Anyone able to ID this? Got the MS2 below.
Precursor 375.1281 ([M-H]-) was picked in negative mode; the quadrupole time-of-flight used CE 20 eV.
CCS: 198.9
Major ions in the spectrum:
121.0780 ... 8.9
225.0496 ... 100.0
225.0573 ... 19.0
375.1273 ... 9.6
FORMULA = C21H20N4OS
SMILES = Cc1ccc(CNC(=O)c2cn(-c3ccccc3)nc2-c2cccs2)n1C
NAME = N-[(1,5-dimethyl-1H-pyrrol-2-yl)methyl]-1-phenyl-3-(thiophen-2-yl)-1H-pyrazole-4-carboxamide
